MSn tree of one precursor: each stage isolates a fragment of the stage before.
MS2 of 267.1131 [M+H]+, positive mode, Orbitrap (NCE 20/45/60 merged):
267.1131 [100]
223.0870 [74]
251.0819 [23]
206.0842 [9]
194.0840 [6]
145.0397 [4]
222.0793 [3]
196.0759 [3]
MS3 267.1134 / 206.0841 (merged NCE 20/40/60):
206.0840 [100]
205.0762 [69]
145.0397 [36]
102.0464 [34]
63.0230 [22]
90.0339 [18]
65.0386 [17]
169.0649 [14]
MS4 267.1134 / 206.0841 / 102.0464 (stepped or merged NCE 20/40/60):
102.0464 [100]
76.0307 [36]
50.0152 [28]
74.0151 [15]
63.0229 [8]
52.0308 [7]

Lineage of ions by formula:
C16H15N2O2+, minus C2H5O2 gives C14H10N2+
1. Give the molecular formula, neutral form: C16H14N2O2
2. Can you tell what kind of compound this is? Benzodiazines
3. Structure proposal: COc1cc2ncc(-c3ccccc3)nc2cc1OC
